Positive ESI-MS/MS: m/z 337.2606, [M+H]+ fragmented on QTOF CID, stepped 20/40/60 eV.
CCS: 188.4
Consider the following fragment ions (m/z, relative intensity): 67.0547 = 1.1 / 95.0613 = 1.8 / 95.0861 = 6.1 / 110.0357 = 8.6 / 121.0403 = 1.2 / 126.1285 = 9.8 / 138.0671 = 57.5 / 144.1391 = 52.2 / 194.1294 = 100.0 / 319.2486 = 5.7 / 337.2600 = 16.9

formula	C18H32N4O2
smiles	c1(NC(=O)N(C)CC2CCCCC2O)cnn(CC(C)C)c1CC
